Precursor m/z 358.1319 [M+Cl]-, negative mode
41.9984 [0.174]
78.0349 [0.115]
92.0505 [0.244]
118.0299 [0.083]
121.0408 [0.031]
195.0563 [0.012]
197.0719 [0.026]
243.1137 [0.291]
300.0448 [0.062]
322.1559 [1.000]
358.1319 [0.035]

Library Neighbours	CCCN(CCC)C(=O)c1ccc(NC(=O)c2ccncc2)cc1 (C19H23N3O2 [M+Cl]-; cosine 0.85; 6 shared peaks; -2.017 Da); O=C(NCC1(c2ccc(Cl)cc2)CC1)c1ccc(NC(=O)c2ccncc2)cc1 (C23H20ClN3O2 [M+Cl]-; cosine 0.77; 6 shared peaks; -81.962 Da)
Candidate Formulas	C12H18FN9O (+2.1 ppm), C19H21N3O2 (-2.7 ppm), C10H23FN7O2P (-3.1 ppm), C17H20F3N3 (+4.8 ppm); 15 CHNOPSFCl formulas within 5 ppm
Formula	C19H21N3O2
Fragments	322.1559 C19H20N3O2-, 243.1137 C14H15N2O2-, 92.0505 C6H6N-
Diagnostic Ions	41.9984 = cyanate
Smiles	O=C(Nc1cccc(C(=O)NC2CCCCC2)c1)c1cccnc1
Instrument	Orbitrap ID-X, MSn scans merged into one pseudo-MS2
Collision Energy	NCE 15/20/40/60 merged
